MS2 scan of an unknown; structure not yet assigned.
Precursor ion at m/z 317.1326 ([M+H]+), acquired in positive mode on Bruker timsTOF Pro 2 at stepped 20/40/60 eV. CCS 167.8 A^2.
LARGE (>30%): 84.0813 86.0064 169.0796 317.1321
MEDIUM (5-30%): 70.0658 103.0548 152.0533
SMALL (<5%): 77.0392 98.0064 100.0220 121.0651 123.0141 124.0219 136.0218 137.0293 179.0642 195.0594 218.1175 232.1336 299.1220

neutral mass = 316.1245
precursor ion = C17H21N2O2S+
fragments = 169.0796 C8H13N2S+, 152.0533 C8H10NS+, 124.0219 C6H6NS+, 103.0548 C8H7+, 100.0220 C4H6NS+, 86.0064 C3H4NS+, 84.0813 C5H10N+, 70.0658 C4H8N+
diagnostic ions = 84.0813 = tetrahydropyridinium (piperidine type), 77.0392 = phenyl
formula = C17H20N2O2S
rdbe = 9
groups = amide; alcohol; benzene ring; piperidine; thiazole
smiles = O=C(C(O)Cc1ccccc1)N1CCCCC1c1nccs1
